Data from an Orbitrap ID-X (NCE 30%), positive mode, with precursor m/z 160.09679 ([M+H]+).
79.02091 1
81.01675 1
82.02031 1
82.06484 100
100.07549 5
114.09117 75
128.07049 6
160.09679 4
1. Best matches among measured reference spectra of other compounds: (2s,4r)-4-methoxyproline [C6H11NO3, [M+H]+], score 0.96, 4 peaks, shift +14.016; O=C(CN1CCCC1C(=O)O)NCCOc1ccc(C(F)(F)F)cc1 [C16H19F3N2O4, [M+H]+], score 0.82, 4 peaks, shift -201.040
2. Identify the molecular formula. C7H13NO3
3. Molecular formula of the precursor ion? C7H14NO3+
4. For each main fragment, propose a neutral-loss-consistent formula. 128.07049 C6H10NO2+, 114.09117 C6H12NO+, 100.07549 C5H10NO+, 82.06484 C5H8N+
5. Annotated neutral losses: CH4O (methanol) to 128.07049, CH2O2 (formic acid (or H2O + CO)) to 114.09117
6. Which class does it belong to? Carboxylic acids and derivatives
7. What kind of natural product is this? Alkaloids; Ornithine alkaloids
8. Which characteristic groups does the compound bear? carboxylic acid; methoxy; tertiary amine; pyrrolidine
9. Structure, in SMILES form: C1(OC)CC(C(=O)O)N(C)C1
10. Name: (2S,4S)-4-Methoxy-1-methylpyrrolidine-2-carboxylic acid
11. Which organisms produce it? Petiveria alliacea
